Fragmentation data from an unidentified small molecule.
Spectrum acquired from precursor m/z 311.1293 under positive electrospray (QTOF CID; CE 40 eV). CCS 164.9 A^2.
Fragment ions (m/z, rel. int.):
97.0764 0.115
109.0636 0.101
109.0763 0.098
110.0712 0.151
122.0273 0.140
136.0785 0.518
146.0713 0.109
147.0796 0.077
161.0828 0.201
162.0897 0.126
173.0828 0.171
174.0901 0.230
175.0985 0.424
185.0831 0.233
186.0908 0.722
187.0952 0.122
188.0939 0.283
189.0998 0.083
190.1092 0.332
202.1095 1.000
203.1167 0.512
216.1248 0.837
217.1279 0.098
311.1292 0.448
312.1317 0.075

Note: [M+H]+ assumed; M = 311.1293 - 1.0073 = 310.1220 Da.
Elemental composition C12H18N6O2S (+2.7 ppm, RDBE 7), picked from 43 formulas within 10 ppm.
Main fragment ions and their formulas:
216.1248 C11H14N5+, loss of CH5NO2S
202.1095 C10H12N5+, loss of C2H7NO2S
190.1092 C9H12N5+, loss of C3H7NO2S
188.0939 C9H10N5+, loss of C3H9NO2S
175.0985 C9H11N4+, loss of C3H8N2O2S
Fragment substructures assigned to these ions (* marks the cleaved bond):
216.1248 *CCNc1cncc(-n2nc(C)cc2C)n1
202.1095 *CNc1cncc(-n2nc(C)cc2C)n1
190.1092 *Nc1cncc(-n2nc(C)cc2C)n1
188.0939 *Nc1cncc(-n2nc(C)cc2C)n1
Assigned: N-(2-{[6-(3,5-dimethyl-1H-pyrazol-1-yl)pyrazin-2-yl]amino}ethyl)methanesulfonamide / C12H18N6O2S / Cc1cc(C)n(-c2cncc(NCCNS(C)(=O)=O)n2)n1
